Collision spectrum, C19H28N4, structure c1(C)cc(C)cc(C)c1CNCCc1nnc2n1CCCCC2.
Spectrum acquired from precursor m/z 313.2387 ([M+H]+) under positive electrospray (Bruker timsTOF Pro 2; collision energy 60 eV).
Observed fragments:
133.102 100 C10H13+
105.071 50 C8H9+
91.055 28 C7H7+
117.071 21 C9H9+
118.078 18 C9H10+
115.055 13 C9H7+
152.119 12 C8H14N3+
77.039 10 C6H5+
164.119 9 C9H14N3+
131.086 9 C10H11+
79.054 9
103.055 7 C8H7+
93.070 7
110.072 5 C5H8N3+
97.064 3 C4H7N3+
107.086 2 C8H11+
CCS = 180.3
